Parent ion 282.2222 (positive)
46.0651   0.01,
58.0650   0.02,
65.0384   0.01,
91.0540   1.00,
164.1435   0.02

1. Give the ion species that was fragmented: [M+H]+
2. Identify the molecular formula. C20H27N
3. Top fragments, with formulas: 91.0540 C7H7+
4. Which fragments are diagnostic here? 91.0540 = benzyl/tropylium
5. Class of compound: Phenylpropylamines
6. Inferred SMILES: CCN(CCCc1ccccc1)CCCc1ccccc1
7. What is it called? Alverine
8. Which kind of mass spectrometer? Orbitrap ID-X
9. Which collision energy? 60% (normalized)
